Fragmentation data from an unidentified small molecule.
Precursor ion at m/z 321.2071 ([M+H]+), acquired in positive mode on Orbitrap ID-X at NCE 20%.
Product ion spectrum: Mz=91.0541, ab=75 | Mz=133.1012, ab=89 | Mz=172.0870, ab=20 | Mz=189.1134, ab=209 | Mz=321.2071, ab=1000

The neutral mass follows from [M+H]+ as 321.2071 - 1.0073 = 320.1998 Da.
The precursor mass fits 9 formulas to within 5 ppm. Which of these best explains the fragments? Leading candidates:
C16H29FO5 -0.2 ppm, 0%
C10H22F2N10 +0.4 ppm, 42%
C20H24N4 -0.9 ppm, 100%
C19H28O4 +3.3 ppm, 42%
C17H25FN4O -4.4 ppm, 100%
Parsimony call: C20H24N4 (-0.9 ppm, RDBE 11) beats C17H25FN4O, which covers the fragments equally but needs more heteroatom kinds.
Fragment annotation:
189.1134 C10H13N4+, loss of C10H12
133.1012 C10H13+, loss of C10H12N4
91.0541 C7H7+, loss of C13H18N4; benzyl/tropylium
Bond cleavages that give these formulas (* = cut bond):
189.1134 *NCc1cccnc1-n1ccnc1C
133.1012 *C(c1ccccc1)C(C)C
91.0541 *C(*)c1ccccc1
Formula C20H24N4 - structure Cc1nccn1-c1ncccc1CNC(c1ccccc1)C(C)C.
